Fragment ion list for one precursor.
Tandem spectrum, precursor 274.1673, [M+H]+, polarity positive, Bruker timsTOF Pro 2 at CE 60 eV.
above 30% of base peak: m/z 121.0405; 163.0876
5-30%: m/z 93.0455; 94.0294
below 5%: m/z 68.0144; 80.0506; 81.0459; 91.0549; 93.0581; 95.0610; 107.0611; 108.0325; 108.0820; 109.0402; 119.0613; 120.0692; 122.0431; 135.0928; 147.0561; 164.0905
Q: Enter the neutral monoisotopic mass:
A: 273.1590
Q: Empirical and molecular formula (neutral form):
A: C14H19N5O
Q: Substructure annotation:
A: amide, pyrazole
Q: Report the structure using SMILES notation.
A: Cc1n[nH]c(C)c1NC(=O)c1cnn2c1CC(C)CC2
